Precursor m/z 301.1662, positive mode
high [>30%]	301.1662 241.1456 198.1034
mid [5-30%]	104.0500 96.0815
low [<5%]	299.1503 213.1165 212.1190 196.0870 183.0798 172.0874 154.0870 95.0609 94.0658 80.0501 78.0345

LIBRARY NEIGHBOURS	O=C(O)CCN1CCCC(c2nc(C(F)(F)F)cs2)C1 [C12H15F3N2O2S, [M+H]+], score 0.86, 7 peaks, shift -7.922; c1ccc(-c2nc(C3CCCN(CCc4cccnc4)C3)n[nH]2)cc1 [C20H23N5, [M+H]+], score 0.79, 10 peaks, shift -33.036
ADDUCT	[M+H]+
FORMULA	C16H20N4O2
FRAGMENTS	241.1456 C14H17N4+, 198.1034 C12H12N3+, 96.0815 C6H10N+
GROUPS	carboxylic acid; tertiary amine; benzene ring; piperidine
NAME	3-[4-(3-phenyl-1H-1,2,4-triazol-5-yl)piperidin-1-yl]propanoic acid
SMILES	O=C(O)CCN1CCC(c2nc(-c3ccccc3)n[nH]2)CC1
INSTRUMENT	Bruker timsTOF Pro 2
COLLISION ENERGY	stepped 20/40/60 eV
CCS	169.3
